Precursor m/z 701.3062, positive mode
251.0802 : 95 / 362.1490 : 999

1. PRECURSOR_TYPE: [2M+Na]+
2. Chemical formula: C19H21N3O3
3. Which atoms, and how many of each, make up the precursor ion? C38H42N6NaO6+
4. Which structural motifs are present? urea, benzene ring, furan
5. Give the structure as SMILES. Cc1ccc(-c2nc(CCNC(=O)N(C)Cc3ccco3)co2)cc1
6. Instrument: Bruker timsTOF Pro 2
7. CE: 60 eV
8. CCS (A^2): 254.3
